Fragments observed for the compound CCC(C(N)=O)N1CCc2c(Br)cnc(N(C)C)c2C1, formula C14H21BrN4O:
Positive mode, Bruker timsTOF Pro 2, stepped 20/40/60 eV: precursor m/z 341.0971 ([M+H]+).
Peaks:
[159.092,8] C10H11N2+
[176.119,21] C10H14N3+
[188.121,16]
[210.988,11] C8H8BrN2+
[216.150,12] C13H18N3+
[227.018,88] C9H12BrN2+
[229.027,9]
[239.019,12] C10H12BrN2+
[261.172,9] C14H21N4O+
[284.077,16] C12H19BrN3+
[296.077,87] C13H19BrN3+
[341.097,100] C14H22BrN4O+
Collision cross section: 167.5
